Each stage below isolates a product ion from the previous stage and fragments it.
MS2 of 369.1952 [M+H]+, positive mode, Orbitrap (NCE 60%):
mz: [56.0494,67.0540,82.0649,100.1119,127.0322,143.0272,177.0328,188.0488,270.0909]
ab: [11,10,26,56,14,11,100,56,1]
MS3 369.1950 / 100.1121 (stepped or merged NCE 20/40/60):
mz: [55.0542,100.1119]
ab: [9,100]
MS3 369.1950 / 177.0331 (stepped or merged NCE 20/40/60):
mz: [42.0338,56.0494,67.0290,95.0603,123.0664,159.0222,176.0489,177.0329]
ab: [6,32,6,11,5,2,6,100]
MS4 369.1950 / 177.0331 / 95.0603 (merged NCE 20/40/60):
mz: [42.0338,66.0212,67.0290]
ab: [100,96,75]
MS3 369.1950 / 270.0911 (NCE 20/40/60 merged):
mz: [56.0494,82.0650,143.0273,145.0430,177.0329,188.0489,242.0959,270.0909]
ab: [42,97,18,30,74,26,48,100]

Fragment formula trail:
C17H29N4O3S+, minus C11H15N3O3S gives C6H14N+
C17H29N4O3S+, minus C6H13N gives C11H16N3O3S+
{"formula": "C17H28N4O3S", "smiles": "CCn1cnc(S(=O)(=O)N2CCC(C(=O)N3CCC(C)CC3)CC2)c1"}
